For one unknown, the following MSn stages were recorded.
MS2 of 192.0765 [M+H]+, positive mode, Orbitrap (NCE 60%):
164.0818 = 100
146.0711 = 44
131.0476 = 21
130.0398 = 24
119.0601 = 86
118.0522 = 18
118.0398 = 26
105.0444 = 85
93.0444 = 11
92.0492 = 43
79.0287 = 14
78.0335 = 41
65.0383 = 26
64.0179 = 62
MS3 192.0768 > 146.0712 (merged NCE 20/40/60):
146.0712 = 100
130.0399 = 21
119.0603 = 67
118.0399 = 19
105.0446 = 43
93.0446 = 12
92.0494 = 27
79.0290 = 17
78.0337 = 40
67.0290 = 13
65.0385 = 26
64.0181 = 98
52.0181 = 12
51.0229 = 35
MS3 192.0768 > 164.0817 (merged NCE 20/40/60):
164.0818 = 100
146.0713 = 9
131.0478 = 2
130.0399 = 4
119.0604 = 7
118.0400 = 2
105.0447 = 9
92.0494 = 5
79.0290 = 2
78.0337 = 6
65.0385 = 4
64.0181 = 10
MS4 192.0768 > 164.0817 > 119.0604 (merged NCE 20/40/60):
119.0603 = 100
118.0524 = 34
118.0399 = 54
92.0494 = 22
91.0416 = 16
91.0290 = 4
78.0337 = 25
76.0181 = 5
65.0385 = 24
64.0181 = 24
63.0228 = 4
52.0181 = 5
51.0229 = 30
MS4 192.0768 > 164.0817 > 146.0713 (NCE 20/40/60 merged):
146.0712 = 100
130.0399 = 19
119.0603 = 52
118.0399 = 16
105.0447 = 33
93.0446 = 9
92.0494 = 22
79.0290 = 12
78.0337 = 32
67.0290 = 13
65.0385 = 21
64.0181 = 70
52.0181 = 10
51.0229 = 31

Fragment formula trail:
C9H10N3O2+ -(CH2O2)-> C8H8N3+
C9H10N3O2+ -(CO)-> C8H10N3O+ -(CH3NO)-> C7H7N2+
C9H10N3O2+ -(CO)-> C8H10N3O+ -(H2O)-> C8H8N3+
{"formula": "C9H9N3O2", "smiles": "Cc1nn(C)c2nc(C(=O)O)ccc12"}
